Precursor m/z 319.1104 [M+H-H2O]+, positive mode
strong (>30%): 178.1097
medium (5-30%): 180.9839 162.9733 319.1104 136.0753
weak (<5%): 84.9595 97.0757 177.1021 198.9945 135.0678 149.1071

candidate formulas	C14H22FO6P (-0.3 ppm), C16H20N2O4S (-2.1 ppm), C9H20N8O2S2 (-4.1 ppm), C12H13F5N6 (+4.5 ppm); 42 CHNOPSFCl formulas within 5 ppm
formula	C16H20N2O4S
rdbe	8
smiles	O=S(=O)(c1ccccc1)N1CCN(CC(O)c2ccco2)CC1
instrument	Orbitrap ID-X
collision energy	NCE 30%
